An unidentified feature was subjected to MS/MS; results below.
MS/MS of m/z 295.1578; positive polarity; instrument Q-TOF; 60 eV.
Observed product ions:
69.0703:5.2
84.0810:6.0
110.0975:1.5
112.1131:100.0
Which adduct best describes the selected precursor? [M+H]+. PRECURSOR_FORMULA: C16H24ClN2O+. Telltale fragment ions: 84.0810 = tetrahydropyridinium (piperidine type). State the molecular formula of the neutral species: C16H23ClN2O. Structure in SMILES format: Cc1cc(C)c(NC(=O)C(C)N2CCCCC2)c(Cl)c1.
